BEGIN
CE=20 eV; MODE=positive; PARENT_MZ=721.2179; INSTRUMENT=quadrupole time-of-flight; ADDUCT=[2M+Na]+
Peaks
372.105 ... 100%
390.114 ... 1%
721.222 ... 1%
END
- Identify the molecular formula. C18H20FNO3S
